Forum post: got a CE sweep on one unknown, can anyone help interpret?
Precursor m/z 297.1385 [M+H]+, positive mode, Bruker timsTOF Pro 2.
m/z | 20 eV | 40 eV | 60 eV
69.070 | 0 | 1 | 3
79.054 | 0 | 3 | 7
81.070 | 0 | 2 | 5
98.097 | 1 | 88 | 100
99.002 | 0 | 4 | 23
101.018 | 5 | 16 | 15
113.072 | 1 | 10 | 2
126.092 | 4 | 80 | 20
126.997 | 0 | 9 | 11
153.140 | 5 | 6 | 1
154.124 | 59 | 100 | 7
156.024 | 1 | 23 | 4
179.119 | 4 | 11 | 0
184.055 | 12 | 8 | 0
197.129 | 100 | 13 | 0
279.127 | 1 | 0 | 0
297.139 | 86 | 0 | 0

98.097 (C6H12N+) becomes the base peak at high energy, while 197.129 (C10H17N2O2+) holds that role at low energy.
Formula	C13H20N4O2S
Smiles	Cc1nnc(C(=O)NCCCN2CCCCCC2=O)s1
Name	5-methyl-N-[3-(2-oxoazepan-1-yl)propyl]-1,3,4-thiadiazole-2-carboxamide
